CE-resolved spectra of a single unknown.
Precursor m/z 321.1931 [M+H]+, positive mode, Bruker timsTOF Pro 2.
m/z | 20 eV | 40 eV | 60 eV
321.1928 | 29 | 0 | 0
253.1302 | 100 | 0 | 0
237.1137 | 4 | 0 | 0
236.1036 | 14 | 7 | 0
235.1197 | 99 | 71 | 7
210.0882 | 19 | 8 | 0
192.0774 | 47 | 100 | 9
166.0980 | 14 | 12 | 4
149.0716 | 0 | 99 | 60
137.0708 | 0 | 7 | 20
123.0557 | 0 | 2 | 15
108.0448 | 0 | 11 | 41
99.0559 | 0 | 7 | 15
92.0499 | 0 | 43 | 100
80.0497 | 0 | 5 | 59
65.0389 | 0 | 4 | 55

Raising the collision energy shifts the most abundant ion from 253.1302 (C11H17N4O3+) to 92.0499 (C6H6N+).
{"formula": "C16H24N4O3", "smiles": "C1CCC(OCCNC(=O)N2CCc3c(ncn(C)c3=O)C2)C1", "name": "N-[2-(cyclopentyloxy)ethyl]-3-methyl-4-oxo-3H,4H,5H,6H,7H,8H-pyrido[3,4-d]pyrimidine-7-carboxamide"}
